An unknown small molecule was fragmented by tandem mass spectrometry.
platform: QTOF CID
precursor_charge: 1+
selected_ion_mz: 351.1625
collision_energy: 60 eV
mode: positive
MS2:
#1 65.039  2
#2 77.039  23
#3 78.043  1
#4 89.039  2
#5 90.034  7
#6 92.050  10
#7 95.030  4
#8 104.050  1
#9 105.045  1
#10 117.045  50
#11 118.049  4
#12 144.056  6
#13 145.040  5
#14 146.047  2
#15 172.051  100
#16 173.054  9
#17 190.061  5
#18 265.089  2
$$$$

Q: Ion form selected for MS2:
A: [M+H]+
Q: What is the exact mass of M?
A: 350.1543
Q: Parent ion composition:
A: C20H20FN4O+
Q: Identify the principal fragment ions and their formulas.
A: 172.051 C9H6N3O+; 95.030 C6H4F+; 90.034 C6H4N+
Q: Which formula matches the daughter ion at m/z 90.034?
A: C6H4N+
Q: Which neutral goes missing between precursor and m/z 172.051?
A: C11H14FN
Q: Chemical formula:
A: C20H19FN4O
Q: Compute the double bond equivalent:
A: 13
Q: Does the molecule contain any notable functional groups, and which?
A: amide; benzene ring; aryl fluoride
Q: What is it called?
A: N-cyclopentyl-N-(3-fluorophenyl)-1-phenyl-1H-1,2,4-triazole-3-carboxamide
Q: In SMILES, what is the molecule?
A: O=C(c1ncn(-c2ccccc2)n1)N(c1cccc(F)c1)C1CCCC1
